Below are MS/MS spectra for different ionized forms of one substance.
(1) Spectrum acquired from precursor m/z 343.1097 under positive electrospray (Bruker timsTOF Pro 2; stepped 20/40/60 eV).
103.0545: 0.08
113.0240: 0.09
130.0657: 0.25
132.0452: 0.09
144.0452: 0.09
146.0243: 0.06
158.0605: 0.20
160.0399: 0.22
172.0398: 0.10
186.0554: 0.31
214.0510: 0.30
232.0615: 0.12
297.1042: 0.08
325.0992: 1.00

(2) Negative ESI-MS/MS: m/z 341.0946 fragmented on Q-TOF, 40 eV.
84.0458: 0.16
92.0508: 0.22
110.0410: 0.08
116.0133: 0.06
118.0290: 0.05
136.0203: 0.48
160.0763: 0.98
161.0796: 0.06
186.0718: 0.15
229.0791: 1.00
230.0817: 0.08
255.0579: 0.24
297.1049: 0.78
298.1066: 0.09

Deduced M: 342.1024 from 343.1097 as [M+H]+, 342.1019 from 341.0946 as [M-H]-.
Formula: C18H15FN2O4
Fragments: from the [M-H]- precursor, 297.1049 C17H14FN2O2-, 255.0579 C14H8FN2O2-, 229.0791 C13H10FN2O-, 160.0763 C10H10NO-, 136.0203 C7H3FNO-
Smiles: O=C(Nc1cccc(F)c1)c1cccc(NC(=O)C2CC2C(=O)O)c1
